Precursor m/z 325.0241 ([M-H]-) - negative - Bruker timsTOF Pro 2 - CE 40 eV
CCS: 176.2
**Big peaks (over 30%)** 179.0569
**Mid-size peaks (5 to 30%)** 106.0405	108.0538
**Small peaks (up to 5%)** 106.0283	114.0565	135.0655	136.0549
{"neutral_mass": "326.0337", "precursor_ion": "C13H11Cl2N4O2-", "fragments": "108.0538 C5H6N3-, 106.0405 C5H4N3-", "formula": "C13H12Cl2N4O2", "rdbe": "9", "groups": "amide, benzene ring, aryl chloride", "smiles": "O=C(NC1CCOC1c1ncn[nH]1)c1ccc(Cl)cc1Cl"}
